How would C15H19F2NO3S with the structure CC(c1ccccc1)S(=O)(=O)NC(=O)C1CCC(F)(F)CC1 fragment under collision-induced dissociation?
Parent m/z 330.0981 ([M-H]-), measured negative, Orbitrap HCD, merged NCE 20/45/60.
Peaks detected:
(41.998,50),(105.960,3),(225.027,6),(330.098,100)
